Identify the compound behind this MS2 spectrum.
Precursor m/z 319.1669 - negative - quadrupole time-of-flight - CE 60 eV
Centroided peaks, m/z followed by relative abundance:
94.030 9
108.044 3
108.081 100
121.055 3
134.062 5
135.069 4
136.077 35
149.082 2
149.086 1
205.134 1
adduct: [M-H]-
formula: C17H24N2O4
rdbe: 7
smiles: C1CCCC(CCC(=O)O)N1C(=O)c1cc(O)nc(C(C)C)c1
